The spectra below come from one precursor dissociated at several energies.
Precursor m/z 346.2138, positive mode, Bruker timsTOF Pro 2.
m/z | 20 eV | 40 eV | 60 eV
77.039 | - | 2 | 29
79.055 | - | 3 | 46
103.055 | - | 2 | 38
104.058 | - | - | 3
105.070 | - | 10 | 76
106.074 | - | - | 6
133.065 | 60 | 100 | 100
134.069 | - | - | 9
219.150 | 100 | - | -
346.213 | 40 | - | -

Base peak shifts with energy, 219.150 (C13H19N2O+) first, then 133.065 (C9H9O+) at the top of the ramp.
Determine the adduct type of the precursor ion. [M+H]+. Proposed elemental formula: C19H27N3O3. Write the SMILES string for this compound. CCc1ccc(C(=O)N2CCN(C(=O)NCC3CCCO3)CC2)cc1. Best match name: 4-(4-ethylbenzoyl)-N-[(oxolan-2-yl)methyl]piperazine-1-carboxamide.
